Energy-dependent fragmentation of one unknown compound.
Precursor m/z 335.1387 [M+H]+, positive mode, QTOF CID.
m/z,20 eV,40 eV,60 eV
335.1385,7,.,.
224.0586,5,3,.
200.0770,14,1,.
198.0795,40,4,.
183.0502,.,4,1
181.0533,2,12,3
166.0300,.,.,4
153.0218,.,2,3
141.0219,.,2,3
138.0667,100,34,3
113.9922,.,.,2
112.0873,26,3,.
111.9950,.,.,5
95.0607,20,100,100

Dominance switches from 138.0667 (C6H8N3O+) to 95.0607 (C5H7N2+) across the collision energy range.
Fragments: 198.0795 C9H13ClN3+, 181.0533 C9H10ClN2+, 138.0667 C6H8N3O+, 112.0873 C5H10N3+, 95.0607 C5H7N2+
Formula: C15H19ClN6O
Smiles: c1cn(C)c(CNC(=O)NC2CCN(c3ncccc3Cl)C2)n1
